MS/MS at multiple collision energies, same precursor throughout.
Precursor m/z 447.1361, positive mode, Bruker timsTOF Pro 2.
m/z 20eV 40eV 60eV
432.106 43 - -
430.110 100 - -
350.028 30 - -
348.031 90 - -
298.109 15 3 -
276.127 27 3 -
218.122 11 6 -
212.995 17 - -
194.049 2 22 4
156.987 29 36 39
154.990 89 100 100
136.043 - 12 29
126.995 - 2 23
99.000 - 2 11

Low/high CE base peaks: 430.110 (C19H25ClNO6S+) / 154.990 (C7H4ClO2+).
Q: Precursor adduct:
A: [M+NH4]+
Q: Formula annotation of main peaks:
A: 430.110 C19H25ClNO6S+, 348.031 C13H15ClNO6S+, 276.127 C12H22NO4S+, 218.122 C10H20NO2S+, 212.995 C9H6ClO4+, 194.049 C6H12NO4S+, 154.990 C7H4ClO2+, 136.043 C4H10NO2S+
Q: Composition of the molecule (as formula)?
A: C19H24ClNO6S
Q: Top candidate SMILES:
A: C1(N(C(=O)COC(=O)c2cc(Cl)ccc2O)C2CCS(=O)(=O)C2)CCCCC1
